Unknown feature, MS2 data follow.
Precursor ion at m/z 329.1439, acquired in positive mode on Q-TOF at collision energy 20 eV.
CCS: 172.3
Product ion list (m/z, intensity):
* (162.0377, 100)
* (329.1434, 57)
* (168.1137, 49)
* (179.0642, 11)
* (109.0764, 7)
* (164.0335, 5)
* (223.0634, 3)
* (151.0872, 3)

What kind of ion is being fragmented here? [M+H]+. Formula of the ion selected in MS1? C17H21N4OS+. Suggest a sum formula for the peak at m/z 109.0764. C6H9N2+. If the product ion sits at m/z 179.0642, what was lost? C8H10N2O. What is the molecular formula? C17H20N4OS. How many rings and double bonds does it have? 10. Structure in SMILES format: Cc1nn(C)cc1CCC(=O)NCCc1nc2ccccc2s1.
